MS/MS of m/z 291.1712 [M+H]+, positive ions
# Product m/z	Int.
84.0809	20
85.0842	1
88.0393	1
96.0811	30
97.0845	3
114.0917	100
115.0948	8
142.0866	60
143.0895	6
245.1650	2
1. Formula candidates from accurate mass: C16H22N2O3 (+3.0 ppm), C14H19FN6 (-5.5 ppm), C13H26N2O3S (-8.6 ppm); 15 CHNOPSFCl formulas within 10 ppm
2. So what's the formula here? C16H22N2O3
3. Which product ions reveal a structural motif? 84.0809 = tetrahydropyridinium (piperidine type)
4. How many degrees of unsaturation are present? 7
5. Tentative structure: CCN(C(=O)CN1CCCCC1C(=O)O)c1ccccc1
6. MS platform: Bruker timsTOF Pro 2
7. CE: 40 eV
8. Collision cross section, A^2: 168.4
